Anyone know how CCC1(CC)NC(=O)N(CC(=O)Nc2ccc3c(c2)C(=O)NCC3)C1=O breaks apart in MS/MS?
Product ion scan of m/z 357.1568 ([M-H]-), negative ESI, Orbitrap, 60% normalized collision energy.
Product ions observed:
41.998	999
125.035	753
155.082	331
161.071	969
187.051	82
218.093	385
244.072	63
313.094	215
